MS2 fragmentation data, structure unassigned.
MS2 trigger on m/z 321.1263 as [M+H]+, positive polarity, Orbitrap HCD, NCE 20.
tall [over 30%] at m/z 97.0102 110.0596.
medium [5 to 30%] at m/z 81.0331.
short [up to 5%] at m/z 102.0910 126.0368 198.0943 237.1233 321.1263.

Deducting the [M+H]+ adduct from the precursor gives 321.1263 - 1.0073 = 320.1190 Da.
The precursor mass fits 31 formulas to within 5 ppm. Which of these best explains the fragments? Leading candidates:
C16H20N2O3S -1.4 ppm, 100%
C13H18F2N2O5 +2.0 ppm, 100%
C9H20N8OS2 -3.5 ppm, 100%
Explained-intensity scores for C16H20N2O3S and C13H18F2N2O5 are indistinguishable; the molecular formula is C16H20N2O3S (-1.4 ppm, RDBE 8).
Subformula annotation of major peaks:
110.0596 C6H8NO+, loss of C10H13NO2S
97.0102 C5H5S+, loss of C11H16N2O3
81.0331 C5H5O+, loss of C11H16N2O2S
These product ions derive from C1(NC(=O)N(Cc2ccoc2)Cc2cccs2)CCOCC1, molecular formula C16H20N2O3S.
